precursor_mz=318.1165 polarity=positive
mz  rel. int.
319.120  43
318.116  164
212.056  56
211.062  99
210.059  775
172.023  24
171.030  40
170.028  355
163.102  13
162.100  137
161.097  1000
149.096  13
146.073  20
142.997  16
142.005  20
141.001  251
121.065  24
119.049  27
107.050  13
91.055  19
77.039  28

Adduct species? [M+H]+. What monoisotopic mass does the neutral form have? 317.1086. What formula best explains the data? C17H19NO3S. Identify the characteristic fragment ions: 77.039 = phenyl. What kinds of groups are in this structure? methoxy; sulfonamide; benzene ring; pyrrolidine. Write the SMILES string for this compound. COc1ccccc1C1CCN(S(=O)(=O)c2ccccc2)C1. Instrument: Bruker timsTOF Pro 2. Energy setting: 20 eV. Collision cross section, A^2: 165.7.
